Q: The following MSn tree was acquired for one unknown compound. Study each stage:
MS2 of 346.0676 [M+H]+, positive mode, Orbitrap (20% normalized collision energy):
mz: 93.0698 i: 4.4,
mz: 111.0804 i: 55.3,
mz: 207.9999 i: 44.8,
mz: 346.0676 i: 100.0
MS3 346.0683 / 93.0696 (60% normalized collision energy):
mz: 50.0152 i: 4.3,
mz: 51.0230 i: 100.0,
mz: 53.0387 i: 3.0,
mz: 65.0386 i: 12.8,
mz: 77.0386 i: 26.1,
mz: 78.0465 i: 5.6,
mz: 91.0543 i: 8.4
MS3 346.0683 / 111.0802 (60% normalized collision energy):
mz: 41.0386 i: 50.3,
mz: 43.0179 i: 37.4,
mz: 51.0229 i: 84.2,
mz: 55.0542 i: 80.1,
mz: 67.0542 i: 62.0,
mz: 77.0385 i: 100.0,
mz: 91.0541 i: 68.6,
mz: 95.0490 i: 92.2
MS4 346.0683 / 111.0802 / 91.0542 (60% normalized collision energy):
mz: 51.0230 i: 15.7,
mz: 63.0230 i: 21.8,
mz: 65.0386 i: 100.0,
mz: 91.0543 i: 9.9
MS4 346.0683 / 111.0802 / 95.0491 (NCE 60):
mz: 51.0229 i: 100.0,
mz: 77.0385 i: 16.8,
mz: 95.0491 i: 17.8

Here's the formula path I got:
C16H16N3O2S2+, minus C9H7N3O2S2 gives C7H9+
C16H16N3O2S2+, minus C9H5N3OS2 gives C7H11O+, minus H4O gives C7H7+
C16H16N3O2S2+, minus C9H5N3OS2 gives C7H11O+, minus CH4 gives C6H7O+
Q: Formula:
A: C16H15N3O2S2
Q: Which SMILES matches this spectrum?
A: O=C(Nc1nc2ccc3scnc3c2s1)C1OCC2CCCC21
